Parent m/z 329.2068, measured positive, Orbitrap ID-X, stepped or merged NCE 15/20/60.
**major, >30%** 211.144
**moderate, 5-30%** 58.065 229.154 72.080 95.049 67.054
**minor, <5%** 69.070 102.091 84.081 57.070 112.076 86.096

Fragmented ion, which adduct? [M+H]+
What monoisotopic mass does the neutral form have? 328.1998
Which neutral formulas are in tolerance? C16H28N2O5 (-0.9 ppm), C12H24F4N6 (-1.0 ppm), C15H31F2O3P (+5.0 ppm); 15 CHNOPSFCl formulas within 5 ppm
Predicted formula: C16H28N2O5
Major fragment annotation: 229.154 C11H21N2O3+, 211.144 C11H19N2O2+, 102.091 C5H12NO+, 72.080 C4H10N+, 58.065 C3H8N+
Chemical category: Carboxylic acids and derivatives / Amino acids, peptides, and analogues
Enter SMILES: CCCC(NC(=O)OC(C)(C)C)C(OC(C)=O)C(=O)NC1CC1
